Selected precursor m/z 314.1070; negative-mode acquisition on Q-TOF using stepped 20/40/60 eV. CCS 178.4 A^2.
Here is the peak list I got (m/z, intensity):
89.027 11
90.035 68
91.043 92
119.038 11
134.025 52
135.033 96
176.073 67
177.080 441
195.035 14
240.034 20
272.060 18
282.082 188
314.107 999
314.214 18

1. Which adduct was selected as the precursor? [M-H]-
2. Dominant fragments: 282.082 C13H16NO4S-, 177.080 C10H11NO2-, 176.073 C10H10NO2-, 135.033 C7H5NO2-, 134.025 C7H4NO2-, 91.043 C6H5N-, 90.035 C6H4N-
3. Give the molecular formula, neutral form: C14H21NO5S
4. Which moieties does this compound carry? ester, methoxy, aniline nitrogen, sulfonamide, benzene ring
5. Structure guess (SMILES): CCCOC(=O)c1ccc(NS(=O)(=O)CC(C)OC)cc1
6. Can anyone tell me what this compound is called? propyl 4-(2-methoxypropanesulfonamido)benzoate
